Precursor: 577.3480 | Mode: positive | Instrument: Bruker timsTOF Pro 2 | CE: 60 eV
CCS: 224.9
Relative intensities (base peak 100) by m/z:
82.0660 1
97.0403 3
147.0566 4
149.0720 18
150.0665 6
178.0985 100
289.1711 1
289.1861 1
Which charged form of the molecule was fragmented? [2M+H]+. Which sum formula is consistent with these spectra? C14H20N6O. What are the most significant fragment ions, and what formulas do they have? 178.0985 C9H12N3O+; 150.0665 C7H8N3O+; 149.0720 C8H9N2O+. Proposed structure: CCn1c(C)nnc1CN1CCCC1c1ccc(O)nn1.
